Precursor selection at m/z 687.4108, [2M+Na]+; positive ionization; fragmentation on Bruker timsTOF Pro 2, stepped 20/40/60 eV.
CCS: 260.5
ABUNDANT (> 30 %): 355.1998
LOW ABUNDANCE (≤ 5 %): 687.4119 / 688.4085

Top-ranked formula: C19H28N2O3. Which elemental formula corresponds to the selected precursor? C38H56N4NaO6+.
